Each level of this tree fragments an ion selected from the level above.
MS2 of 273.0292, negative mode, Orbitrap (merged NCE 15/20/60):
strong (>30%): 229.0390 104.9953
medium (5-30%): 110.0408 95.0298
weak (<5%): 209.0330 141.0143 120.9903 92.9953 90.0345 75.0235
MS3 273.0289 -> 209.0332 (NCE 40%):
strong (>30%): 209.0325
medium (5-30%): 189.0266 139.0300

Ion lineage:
C11H5F4N2O2- -(CHFO2)-> C10H4F3N2-
{"adduct": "[M-H]-", "formula": "C11H6F4N2O2", "name": "1-(2-fluorophenyl)-5-(trifluoromethyl)-1H-pyrazole-4-carboxylic acid", "smiles": "O=C(O)c1cnn(-c2ccccc2F)c1C(F)(F)F"}
